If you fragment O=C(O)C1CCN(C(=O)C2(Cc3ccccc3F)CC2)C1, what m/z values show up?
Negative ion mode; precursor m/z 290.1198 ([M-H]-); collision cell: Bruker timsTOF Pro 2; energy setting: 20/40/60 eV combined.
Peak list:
116.051 <0.090> <C8H6N-> / 144.046 <0.090> <C9H6NO-> / 157.053 <0.102> <C10H7NO-> / 172.077 <0.343> <C11H10NO-> / 198.092 <0.103> <C13H12NO-> / 226.124 <0.225> <C15H16NO-> / 290.119 <1.000> <C16H17FNO3->
